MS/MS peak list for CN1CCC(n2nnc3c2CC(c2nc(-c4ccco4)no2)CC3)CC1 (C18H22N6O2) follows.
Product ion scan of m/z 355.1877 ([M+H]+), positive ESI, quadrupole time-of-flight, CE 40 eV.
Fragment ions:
70.065|26 (C4H8N+),96.081|7 (C6H10N+),98.097|100 (C6H12N+),148.113|13
Collision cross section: 182.1
